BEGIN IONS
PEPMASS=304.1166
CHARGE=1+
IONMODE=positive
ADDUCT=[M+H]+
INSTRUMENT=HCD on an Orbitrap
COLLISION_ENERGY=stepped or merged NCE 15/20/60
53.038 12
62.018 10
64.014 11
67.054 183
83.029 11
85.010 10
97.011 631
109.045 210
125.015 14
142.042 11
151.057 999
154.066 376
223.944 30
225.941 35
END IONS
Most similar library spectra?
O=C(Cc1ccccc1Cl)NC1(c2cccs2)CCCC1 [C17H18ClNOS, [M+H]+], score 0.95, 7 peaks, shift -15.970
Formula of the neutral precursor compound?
C17H18FNOS
Going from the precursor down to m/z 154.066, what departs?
C9H10S
Which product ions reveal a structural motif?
109.045 = fluorobenzyl
Key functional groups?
amide; benzene ring; thiophene; aryl fluoride
Predicted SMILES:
O=C(Cc1ccc(F)cc1)NC1(c2cccs2)CCCC1
